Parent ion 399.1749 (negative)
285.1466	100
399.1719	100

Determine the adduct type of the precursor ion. [M-H]-
Enter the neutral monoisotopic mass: 400.1823
Composition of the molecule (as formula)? C20H22F2N6O
Give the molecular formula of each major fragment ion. 285.1466 C14H17N6O-
Moieties: amide; primary amine; benzene ring; pyrrolidine; pyrimidine; aryl fluoride
Canonical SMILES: C(NC(=O)c1ccc(F)cc1F)C1(N)CCN(c2ncnc3[nH]cc(CC)c23)C1
Instrument: Orbitrap ID-X
CE: NCE 20/30/60 merged
